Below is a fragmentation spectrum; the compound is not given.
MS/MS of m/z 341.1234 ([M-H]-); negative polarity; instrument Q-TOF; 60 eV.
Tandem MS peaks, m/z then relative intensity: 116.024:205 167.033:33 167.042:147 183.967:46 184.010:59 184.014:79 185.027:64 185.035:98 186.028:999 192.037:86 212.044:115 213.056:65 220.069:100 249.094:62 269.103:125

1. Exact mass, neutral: 342.1304
2. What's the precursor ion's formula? C15H16F3N4O2-
3. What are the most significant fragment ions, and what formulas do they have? 249.094 C12H11F2N4-, 220.069 C11H8F2N3-, 212.044 C9H5F3N3-, 192.037 C9H4F2N3-, 186.028 C7H3F3N3-, 167.042 C8H5F2N2-, 116.024 C6H2N3-
4. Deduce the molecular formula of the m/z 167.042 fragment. C8H5F2N2-
5. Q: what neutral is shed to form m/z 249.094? C3H5FO2
6. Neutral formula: C15H17F3N4O2
7. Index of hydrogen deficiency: 8
8. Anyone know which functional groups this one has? aniline nitrogen, nitrile, carbamate, pyridine, piperidine, trifluoromethyl
9. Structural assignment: CCOC(=O)N1CCC(Nc2nc(C(F)(F)F)ccc2C#N)CC1
